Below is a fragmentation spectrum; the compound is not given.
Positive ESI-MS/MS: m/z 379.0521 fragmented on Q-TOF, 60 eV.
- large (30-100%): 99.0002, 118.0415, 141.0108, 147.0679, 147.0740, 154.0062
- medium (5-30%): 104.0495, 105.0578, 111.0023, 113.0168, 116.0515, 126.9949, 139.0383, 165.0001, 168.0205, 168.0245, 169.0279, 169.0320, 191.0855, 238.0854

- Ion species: [M+H]+
- From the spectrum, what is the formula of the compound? C17H15ClN2O4S
- SMILES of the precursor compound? O=C1NCCc2ccc(S(=O)(=O)N3CCOc4ccc(Cl)cc43)cc21
